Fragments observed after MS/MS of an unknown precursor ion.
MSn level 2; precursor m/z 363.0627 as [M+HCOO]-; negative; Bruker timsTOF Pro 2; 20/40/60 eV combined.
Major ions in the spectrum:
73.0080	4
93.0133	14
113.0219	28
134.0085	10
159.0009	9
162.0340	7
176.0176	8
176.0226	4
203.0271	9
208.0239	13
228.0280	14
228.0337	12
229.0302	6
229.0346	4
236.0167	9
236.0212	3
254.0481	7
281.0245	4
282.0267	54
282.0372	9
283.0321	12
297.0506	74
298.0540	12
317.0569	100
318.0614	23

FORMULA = C16H12F2N2OS
SMILES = CC(NC(=O)c1ccc2ncsc2c1)c1cccc(F)c1F
